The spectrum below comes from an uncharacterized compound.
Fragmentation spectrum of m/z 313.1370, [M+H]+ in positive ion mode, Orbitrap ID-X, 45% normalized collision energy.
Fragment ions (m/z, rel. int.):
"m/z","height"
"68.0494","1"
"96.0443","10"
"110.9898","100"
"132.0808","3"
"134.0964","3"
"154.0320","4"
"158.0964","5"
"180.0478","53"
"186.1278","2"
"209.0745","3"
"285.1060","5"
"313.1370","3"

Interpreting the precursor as [M+H]+ gives M = 313.1370 - 1.0073, i.e. 312.1297 Da.
5 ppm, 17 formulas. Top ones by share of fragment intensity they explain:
C18H20N2OS +0.3 ppm, 100%
C10H22ClFN6S -0.6 ppm, 36%
C10H16N8O4 +0.9 ppm, 41%
C8H18F2N8OS +1.6 ppm, 98%
C15H21FN2O2S -3.4 ppm, 100%
Coverage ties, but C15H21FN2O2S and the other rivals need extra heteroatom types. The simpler C18H20N2OS is right (+0.3 ppm; RDBE 10).
What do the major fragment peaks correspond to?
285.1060 C16H17N2OS+, loss of ethylene (C2H4)
209.0745 C10H13N2OS+, loss of C8H8
180.0478 C9H10NOS+, loss of C9H11N
158.0964 C11H12N+, loss of C7H9NOS
154.0320 C7H8NOS+, loss of C11H13N
134.0964 C9H12N+, loss of C9H9NOS
110.9898 C5H3OS+, loss of C13H18N2
96.0443 C5H6NO+, loss of C13H15NS
Structural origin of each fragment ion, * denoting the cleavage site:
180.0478 *C1CCN(C(=O)c2ccsc2)C1
134.0964 *N1CCc2ccccc2C1
110.9898 *C(=O)c1ccsc1
96.0443 *C(=O)N1CCC(*)C1
Our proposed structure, C1CC(N2CCc3ccccc3C2)CN1C(=O)c1ccsc1, matches the formula C18H20N2OS.
